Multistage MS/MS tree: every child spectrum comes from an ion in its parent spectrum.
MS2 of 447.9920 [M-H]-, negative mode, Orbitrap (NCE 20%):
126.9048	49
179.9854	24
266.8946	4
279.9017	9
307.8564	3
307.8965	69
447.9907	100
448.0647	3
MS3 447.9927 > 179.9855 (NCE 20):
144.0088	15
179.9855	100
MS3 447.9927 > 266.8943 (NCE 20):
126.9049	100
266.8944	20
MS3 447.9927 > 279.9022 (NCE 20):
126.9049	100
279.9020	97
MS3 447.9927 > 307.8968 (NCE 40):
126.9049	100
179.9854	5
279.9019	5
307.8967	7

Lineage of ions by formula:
C15H16ClIN3O3- -(C7H13IN2O)-> C8H3ClNO2-
C15H16ClIN3O3- -(C9H13N2O2)-> C6H3ClINO-
C15H16ClIN3O3- -(C8H12N2O2)-> C7H4ClINO-
C15H16ClIN3O3- -(C7H12N2O)-> C8H4ClINO2-
Question: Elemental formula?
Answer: C15H17ClIN3O3
Question: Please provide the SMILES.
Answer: C=CC(=O)N1CCN(C(=O)CNc2cc(I)c(Cl)cc2O)CC1
Question: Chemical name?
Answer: K-Ras(G12C) inhibitor 12
